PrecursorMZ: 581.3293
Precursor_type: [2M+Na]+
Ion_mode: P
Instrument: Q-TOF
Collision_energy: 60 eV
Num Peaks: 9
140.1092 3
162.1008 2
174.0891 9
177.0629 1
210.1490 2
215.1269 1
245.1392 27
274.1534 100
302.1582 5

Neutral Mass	279.1695
Formula	C13H21N5O2
Rdbe	6
Smiles	O=C(CC1CCCO1)N1CCCCC1Cc1nn[nH]n1
